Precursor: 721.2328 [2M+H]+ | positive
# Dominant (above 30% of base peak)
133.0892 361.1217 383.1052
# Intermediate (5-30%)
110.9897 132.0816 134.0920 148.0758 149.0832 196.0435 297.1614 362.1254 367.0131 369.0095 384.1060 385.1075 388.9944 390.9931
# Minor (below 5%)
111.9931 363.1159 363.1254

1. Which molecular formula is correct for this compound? C18H20N2O4S
2. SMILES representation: COc1ccc(NC(C)=O)cc1S(=O)(=O)N1CCCc2ccccc21
3. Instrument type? Bruker timsTOF Pro 2
4. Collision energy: 20/40/60 eV combined
5. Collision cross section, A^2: 256.2
